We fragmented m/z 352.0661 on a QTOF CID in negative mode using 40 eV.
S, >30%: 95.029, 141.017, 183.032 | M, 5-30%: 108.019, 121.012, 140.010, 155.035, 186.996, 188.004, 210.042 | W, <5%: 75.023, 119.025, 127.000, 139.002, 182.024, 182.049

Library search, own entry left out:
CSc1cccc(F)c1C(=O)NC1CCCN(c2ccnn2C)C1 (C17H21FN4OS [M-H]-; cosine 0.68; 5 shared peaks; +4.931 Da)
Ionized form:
[M-H]-
Possible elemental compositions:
C17H12FN5OS (-3.6 ppm), C11H12ClN9O3 (-5.1 ppm), C19H12FNO5 (+9.7 ppm); 110 CHNOPSFCl formulas within 10 ppm
Write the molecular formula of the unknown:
C17H12FN5OS
Determine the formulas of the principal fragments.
210.042 C10H4N5O-, 183.032 C9H3N4O-, 141.017 C7H6FS-, 140.010 C7H5FS-, 108.019 C4H2N3O-
Please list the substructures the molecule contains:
amide; nitrile; thioether; benzene ring; pyridine; pyrazole; aryl fluoride
Compound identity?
N-[1-(3-cyanopyridin-2-yl)-1H-pyrazol-4-yl]-2-fluoro-6-(methylsulfanyl)benzamide
Any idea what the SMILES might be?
CSc1cccc(F)c1C(=O)Nc1cnn(-c2ncccc2C#N)c1
